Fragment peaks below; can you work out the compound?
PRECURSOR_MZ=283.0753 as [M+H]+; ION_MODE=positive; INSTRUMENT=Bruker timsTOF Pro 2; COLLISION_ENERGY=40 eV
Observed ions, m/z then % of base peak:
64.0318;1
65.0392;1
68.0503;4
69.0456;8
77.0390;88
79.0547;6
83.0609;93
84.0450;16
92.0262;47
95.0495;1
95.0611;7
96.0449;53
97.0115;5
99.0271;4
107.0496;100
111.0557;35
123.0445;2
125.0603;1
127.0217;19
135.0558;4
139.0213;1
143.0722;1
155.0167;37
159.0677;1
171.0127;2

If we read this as [M+H]+, the neutral should be 283.0753 - 1.0073 = 282.0680 Da.
45 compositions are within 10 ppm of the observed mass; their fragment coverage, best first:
C10H8F2N6O2 +1.2 ppm, 100%
C12H14N2O4S +2.1 ppm, 100%
C8H13F2N4O3P -4.6 ppm, 100%
C10H11FN6OS -6.7 ppm, 100%
Coverage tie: C12H14N2O4S and C10H8F2N6O2. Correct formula C12H14N2O4S, mass error +2.1 ppm, RDBE 7.
Fragment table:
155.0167 C7H7O2S+, loss of C5H8N2O2
127.0217 C6H7OS+, loss of C6H8N2O3
111.0557 C5H7N2O+, loss of C7H8O3S
107.0496 C7H7O+, loss of C5H8N2O3S
96.0449 C5H6NO+, loss of C7H9NO3S
92.0262 C6H4O+, loss of C6H11N2O3S
84.0450 C4H6NO+, loss of C8H9NO3S
83.0609 C4H7N2+, loss of C8H8O4S
77.0390 C6H5+, loss of C6H10N2O4S; phenyl
Answer: 3-methoxy-N-[(4-methyl-1,3-oxazol-5-yl)methyl]benzene-1-sulfonamide; C12H14N2O4S; c1(S(=O)(=O)NCc2ocnc2C)cccc(OC)c1
